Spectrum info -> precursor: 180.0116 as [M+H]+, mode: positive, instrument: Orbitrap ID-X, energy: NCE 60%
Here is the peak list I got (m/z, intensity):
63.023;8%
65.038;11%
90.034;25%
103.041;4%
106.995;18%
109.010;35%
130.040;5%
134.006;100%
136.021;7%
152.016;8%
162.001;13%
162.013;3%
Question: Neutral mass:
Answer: 179.0041
Question: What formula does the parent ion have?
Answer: C8H6NO2S+
Question: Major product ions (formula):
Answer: 162.001 C8H4NOS+; 152.016 C7H6NOS+; 136.021 C7H6NS+; 134.006 C7H4NS+
Question: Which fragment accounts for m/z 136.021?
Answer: C7H6NS+
Question: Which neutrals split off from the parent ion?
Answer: H2O (water) to 162.001, CO (carbon monoxide) to 152.016, CO2 (carbon dioxide) to 136.021, CH2O2 (formic acid (or H2O + CO)) to 134.006
Question: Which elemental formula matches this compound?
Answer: C8H5NO2S
Question: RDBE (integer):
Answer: 7
Question: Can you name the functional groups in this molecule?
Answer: carboxylic acid, benzene ring
Question: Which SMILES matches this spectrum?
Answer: c12cccc(C(=O)O)c1snc2
